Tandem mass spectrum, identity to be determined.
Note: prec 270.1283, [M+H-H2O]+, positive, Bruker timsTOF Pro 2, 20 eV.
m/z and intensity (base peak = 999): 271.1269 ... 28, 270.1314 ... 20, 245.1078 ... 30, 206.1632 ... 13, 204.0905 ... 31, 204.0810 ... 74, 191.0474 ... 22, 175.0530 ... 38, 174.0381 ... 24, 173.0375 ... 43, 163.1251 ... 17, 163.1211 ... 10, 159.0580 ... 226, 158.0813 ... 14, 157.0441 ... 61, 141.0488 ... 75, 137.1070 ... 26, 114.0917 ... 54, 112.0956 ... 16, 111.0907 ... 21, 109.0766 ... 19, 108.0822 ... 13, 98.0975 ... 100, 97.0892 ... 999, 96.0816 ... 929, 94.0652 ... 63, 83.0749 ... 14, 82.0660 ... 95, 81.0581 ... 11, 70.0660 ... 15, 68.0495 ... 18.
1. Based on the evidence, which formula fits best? C12H21N3O3S
2. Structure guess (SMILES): CC(C)c1nc(S(=O)(=O)N(C)CC(O)C2CC2)c[nH]1
3. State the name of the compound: N-(2-cyclopropyl-2-hydroxyethyl)-N-methyl-2-(propan-2-yl)-1H-imidazole-4-sulfonamide
